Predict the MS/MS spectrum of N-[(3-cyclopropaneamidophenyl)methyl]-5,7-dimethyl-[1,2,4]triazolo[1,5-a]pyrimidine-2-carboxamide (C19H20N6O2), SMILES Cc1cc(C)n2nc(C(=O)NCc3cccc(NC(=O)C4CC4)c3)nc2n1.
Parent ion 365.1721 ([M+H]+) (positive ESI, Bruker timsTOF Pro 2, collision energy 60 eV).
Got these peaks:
INTENSE [above 30% of base peak]: 77.0387 91.0543 106.0653 130.0653 131.0732 132.0448 146.0603 | MODERATE [5-30%]: 117.0577
CCS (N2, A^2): 185.6
